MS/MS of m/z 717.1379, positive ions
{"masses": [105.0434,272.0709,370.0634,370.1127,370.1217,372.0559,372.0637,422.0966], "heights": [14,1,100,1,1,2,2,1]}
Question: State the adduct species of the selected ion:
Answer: [2M+Na]+
Question: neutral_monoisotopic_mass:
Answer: 347.0740
Question: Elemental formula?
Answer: C16H14FN3O3S
Question: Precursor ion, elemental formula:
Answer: C32H28F2N6NaO6S2+
Question: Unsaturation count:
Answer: 11
Question: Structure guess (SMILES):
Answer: COC(=O)c1sc2cccc(F)c2c1CNC(=O)c1nccn1C
Question: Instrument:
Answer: Bruker timsTOF Pro 2
Question: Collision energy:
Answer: 60 eV
Question: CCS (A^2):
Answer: 248.7
